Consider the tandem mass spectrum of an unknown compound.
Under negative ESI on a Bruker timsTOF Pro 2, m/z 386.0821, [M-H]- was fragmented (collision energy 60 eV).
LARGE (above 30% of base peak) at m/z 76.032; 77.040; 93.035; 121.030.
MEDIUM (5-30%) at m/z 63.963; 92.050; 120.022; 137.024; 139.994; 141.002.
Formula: C18H17N3O5S
Smiles: Cc1c(NS(=O)(=O)c2ccc(C(=O)O)cc2)c(=O)n(-c2ccccc2)n1C
